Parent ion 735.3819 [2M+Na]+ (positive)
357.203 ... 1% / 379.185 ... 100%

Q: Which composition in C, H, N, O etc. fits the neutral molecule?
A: C18H24N6O2
Q: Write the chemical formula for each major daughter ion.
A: 379.185 C18H24N6NaO2+
Q: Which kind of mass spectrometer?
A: Bruker timsTOF Pro 2
Q: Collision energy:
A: 20/40/60 eV combined
Q: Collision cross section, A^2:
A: 266.4
